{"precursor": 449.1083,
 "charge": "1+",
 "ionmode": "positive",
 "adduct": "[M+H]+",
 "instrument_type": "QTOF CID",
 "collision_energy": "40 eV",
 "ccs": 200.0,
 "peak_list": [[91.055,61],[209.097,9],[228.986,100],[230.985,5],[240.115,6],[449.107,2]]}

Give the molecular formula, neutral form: C21H25BrN2O4. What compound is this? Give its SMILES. c1(OC)c(Br)cc(CNC(=O)C2(O)CCN(Cc3ccccc3)C2)cc1OC. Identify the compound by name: 1-benzyl-N-[(3-bromo-4,5-dimethoxyphenyl)methyl]-3-hydroxypyrrolidine-3-carboxamide.
